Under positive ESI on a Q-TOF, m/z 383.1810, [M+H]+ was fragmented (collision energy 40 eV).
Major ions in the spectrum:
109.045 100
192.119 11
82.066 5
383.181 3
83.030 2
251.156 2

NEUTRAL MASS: 382.1726
CANDIDATE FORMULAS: C19H27FN2O3S (+2.8 ppm), C17H24F2N6S (-3.7 ppm), C22H23F5 (+4.5 ppm), C13H28FN6O2PS (+5.5 ppm), C17H27N4O4P (-8.6 ppm); 86 CHNOPSFCl formulas within 10 ppm
FORMULA: C19H27FN2O3S
SMILES: O=C(CS(=O)(=O)C1CCCC1)NC1CCN(Cc2ccc(F)cc2)CC1
